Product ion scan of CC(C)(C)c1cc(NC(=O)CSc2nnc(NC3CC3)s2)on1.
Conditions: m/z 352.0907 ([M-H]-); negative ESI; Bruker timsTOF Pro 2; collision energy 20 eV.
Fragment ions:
mz,Intensity
81.0450,0.04
89.9477,0.07
124.0765,0.05
139.0879,0.16
140.0280,0.03
143.9820,1.00
170.9933,0.63
194.0921,0.19
211.9958,0.05
212.0624,0.61
213.0703,0.45
278.1081,0.06
352.0911,0.77
CCS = 192.0
